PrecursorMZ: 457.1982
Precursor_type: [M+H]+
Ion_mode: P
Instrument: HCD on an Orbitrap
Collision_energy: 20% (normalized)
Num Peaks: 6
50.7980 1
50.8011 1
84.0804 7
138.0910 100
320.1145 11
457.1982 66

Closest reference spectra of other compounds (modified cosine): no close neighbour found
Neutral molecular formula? C25H24N6O3
Formula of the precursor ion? C25H25N6O3+
How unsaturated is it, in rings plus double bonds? 17
Canonical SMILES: C=CC(=O)N1CCCC(n2c(=O)n(-c3ccc(Oc4ccccc4)cc3)c3c(N)ncnc32)C1
